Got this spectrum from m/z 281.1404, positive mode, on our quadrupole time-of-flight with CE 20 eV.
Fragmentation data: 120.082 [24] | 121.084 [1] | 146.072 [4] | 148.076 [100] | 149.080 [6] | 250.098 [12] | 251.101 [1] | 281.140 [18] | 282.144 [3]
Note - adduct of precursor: [M+H]+. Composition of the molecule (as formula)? C16H16N4O. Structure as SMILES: CNC(=O)c1ccc(CN(C)c2ccc(C#N)cn2)cc1.
